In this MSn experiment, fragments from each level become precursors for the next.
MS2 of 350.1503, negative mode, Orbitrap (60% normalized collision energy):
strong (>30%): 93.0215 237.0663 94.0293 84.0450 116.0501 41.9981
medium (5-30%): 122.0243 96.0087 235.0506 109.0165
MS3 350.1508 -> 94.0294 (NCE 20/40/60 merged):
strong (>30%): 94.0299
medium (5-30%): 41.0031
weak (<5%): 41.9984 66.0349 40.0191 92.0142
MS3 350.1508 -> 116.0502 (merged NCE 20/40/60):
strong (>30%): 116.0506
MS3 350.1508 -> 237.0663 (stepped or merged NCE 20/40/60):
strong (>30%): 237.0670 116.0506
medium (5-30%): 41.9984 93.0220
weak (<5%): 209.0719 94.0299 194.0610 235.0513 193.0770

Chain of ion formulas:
C20H20N3O3- -(C15H16N2O2)-> C5H4NO-
C20H20N3O3- -(C12H14N2O3)-> C8H6N-
C20H20N3O3- -(C6H11NO)-> C14H9N2O2-
1. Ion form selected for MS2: [M-H]-
2. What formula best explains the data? C20H21N3O3
3. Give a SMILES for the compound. O=C1CCCN1CCC1CN(C(=O)c2cc[nH]c(=O)c2)c2ccccc21
